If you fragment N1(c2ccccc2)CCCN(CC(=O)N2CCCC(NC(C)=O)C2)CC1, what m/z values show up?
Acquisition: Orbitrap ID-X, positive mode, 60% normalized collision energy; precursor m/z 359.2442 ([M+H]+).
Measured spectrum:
strong (>30%): 58.0649 [C3H8N+] 132.0804 [C9H10N+] 146.0960 [C10H12N+]
medium (5-30%): 42.0337 [C2H4N+] 44.0493 [C2H6N+] 70.0648 [C4H8N+] 82.0648 [C5H8N+] 84.0804 [C5H10N+] 96.0804 [C6H10N+] 104.0491 [C7H6N+] 106.0647 [C7H8N+] 120.0804 [C8H10N+] 134.0961 [C9H12N+] 144.0804 [C10H10N+] 158.0960 [C11H12N+] 161.1070 [C10H13N2+] 174.1149 [C11H14N2+] 189.1384 [C12H17N2+]
weak (<5%): 117.0570 [C8H7N+] 118.0648 [C8H8N+]
